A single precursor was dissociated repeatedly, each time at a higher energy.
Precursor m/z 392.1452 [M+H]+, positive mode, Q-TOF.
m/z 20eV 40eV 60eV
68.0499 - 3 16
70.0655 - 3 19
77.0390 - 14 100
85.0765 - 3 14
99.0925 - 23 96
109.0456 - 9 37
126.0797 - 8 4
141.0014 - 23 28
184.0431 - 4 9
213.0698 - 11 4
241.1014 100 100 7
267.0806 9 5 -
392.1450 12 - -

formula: C19H22FN3O3S
name: 4-(benzenesulfonyl)-N-[(2-fluorophenyl)methyl]-1,4-diazepane-1-carboxamide
smiles: O=C(NCc1ccccc1F)N1CCCN(S(=O)(=O)c2ccccc2)CC1
